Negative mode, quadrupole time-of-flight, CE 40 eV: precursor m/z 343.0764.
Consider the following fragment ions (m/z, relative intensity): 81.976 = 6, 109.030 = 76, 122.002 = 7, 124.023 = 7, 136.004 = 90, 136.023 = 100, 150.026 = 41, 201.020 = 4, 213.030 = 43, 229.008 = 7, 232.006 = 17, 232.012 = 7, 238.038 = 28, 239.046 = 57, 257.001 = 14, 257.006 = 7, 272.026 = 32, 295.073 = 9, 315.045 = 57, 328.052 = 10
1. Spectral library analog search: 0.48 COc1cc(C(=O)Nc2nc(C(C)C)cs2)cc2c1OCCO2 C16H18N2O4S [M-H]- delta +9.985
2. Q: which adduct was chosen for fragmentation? [M-H]-
3. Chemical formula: C17H16N2O4S
4. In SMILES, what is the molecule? COc1cc(C(=O)Nc2sc(C)c(C)c2C#N)cc2c1OCCO2
